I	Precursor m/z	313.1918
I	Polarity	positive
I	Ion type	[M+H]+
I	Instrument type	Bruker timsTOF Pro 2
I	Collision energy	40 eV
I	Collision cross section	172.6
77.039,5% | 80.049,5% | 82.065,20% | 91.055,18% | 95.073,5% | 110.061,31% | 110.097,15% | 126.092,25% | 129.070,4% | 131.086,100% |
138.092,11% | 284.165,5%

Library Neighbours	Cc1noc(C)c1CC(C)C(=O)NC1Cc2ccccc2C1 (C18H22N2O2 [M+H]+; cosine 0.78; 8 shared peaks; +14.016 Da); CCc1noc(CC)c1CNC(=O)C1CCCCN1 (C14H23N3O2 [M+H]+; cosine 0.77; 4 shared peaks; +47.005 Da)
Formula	C19H24N2O2
Fragments	131.086 C10H11+, 126.092 C7H12NO+, 110.061 C6H8NO+
Smiles	CCc1noc(CC)c1CNC(=O)C1CCc2ccccc2C1
